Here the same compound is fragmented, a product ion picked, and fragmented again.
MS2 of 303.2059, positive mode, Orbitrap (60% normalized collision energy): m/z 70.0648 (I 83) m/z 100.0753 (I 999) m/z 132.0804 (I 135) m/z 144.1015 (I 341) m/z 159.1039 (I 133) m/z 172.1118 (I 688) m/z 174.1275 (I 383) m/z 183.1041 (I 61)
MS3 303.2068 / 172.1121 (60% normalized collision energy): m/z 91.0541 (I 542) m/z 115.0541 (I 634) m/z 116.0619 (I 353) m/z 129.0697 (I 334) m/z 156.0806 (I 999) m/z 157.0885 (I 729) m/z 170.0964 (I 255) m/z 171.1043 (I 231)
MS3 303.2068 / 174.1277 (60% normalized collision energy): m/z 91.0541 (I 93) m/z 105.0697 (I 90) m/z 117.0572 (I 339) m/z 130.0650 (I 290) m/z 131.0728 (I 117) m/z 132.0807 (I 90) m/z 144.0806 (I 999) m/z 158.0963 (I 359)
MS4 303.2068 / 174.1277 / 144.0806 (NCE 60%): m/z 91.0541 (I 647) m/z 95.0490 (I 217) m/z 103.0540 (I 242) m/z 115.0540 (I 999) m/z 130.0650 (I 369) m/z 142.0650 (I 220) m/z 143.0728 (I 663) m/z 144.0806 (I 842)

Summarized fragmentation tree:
C18H27N2O2+, minus C6H13NO2 gives C12H14N+
C18H27N2O2+, minus C6H11NO2 gives C12H16N+, minus C2H6 gives C10H10N+
Q: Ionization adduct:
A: [M+H]+
Q: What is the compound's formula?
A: C18H26N2O2
Q: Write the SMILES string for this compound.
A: Cc1ccc2c(c1)c(C)c(C)n2CC(O)CN1CCOCC1
Q: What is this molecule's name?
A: 1-(4-morpholinyl)-3-(2,3,5-trimethyl-1H-indol-1-yl)-2-propanol
